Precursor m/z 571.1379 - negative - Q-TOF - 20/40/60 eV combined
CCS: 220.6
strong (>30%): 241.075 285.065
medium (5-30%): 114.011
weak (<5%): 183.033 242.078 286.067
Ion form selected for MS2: [2M-H]-. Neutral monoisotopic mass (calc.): 286.0720. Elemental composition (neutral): C12H15ClN2O4. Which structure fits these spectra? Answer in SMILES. c1c(Cl)cn(C)c1C(=O)N1CCOCC1CC(=O)O.
